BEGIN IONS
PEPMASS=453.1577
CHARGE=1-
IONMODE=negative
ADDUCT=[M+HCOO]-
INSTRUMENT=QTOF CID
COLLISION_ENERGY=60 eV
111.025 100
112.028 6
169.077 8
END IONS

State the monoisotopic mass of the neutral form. 408.1598
Candidate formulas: C22H21FN4O3 (-0.7 ppm), C12H31Cl2N6O3P (+5.6 ppm), C20H18F2N8 (-6.7 ppm); 156 CHNOPSFCl formulas within 10 ppm
Proposed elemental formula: C22H21FN4O3
Structure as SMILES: Cc1cc(C)cc(-n2ncc3c(=O)n(CC(O)COc4ccccc4F)cnc32)c1
